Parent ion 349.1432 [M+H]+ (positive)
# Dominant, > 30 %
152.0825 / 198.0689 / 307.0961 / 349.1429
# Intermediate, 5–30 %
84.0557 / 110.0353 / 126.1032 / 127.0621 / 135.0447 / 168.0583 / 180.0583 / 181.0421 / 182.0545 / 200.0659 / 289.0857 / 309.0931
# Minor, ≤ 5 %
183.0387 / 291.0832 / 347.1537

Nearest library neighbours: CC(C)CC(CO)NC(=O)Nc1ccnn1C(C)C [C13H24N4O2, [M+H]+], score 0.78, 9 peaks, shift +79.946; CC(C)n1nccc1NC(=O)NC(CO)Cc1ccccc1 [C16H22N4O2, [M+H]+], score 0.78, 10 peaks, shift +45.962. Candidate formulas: C12H18F2N6O4 (+0.5 ppm), C17H21ClN4O2 (+1.8 ppm), C10H15F3N10O (-6.7 ppm), C15H20ClF3N4 (+8.8 ppm); 83 CHNOPSFCl formulas within 10 ppm. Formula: C17H21ClN4O2. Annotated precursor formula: C17H22ClN4O2+. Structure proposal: CC(C)n1nccc1NC(=O)NC1CCOC1c1ccc(Cl)cc1. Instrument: Bruker timsTOF Pro 2. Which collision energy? 20 eV. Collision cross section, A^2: 178.0.
